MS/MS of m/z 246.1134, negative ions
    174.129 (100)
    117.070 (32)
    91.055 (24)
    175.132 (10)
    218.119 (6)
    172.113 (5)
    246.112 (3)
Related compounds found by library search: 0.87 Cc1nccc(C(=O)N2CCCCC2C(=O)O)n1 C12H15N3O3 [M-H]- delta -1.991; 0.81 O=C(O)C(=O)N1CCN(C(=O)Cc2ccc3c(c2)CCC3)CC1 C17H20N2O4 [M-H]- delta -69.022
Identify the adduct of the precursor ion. [M-H]-
Which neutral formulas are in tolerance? C14H17NO3 (-0.7 ppm), C8H18N5O2P (+3.5 ppm), C11H18FNO4 (-5.3 ppm); 9 CHNOPSFCl formulas within 10 ppm
Elemental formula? C14H17NO3
Identify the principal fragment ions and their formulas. 218.119 C13H16NO2-, 174.129 C12H16N-, 172.113 C12H14N-, 117.070 C9H9-, 91.055 C7H7-
Connectivity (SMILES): O=C(O)C(=O)N1CCC(Cc2ccccc2)CC1
Which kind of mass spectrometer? Bruker timsTOF Pro 2
Collision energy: stepped 20/40/60 eV
CCS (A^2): 252.5
